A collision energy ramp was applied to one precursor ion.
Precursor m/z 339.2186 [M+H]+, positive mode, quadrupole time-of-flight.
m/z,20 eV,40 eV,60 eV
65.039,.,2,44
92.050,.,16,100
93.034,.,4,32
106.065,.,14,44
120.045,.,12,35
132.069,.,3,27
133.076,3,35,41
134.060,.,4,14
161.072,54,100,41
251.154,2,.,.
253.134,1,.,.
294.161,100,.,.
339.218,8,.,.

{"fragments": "294.161 C18H20N3O+; 161.072 C9H9N2O+; 133.076 C8H9N2+; 132.069 C8H8N2+; 65.039 C5H5+", "formula": "C20H26N4O", "smiles": "Cc1ncc(C(=O)NC(C)C(c2ccccc2)N(C)C)c(C2CC2)n1", "name": "4-cyclopropyl-N-[1-(dimethylamino)-1-phenylpropan-2-yl]-2-methylpyrimidine-5-carboxamide"}
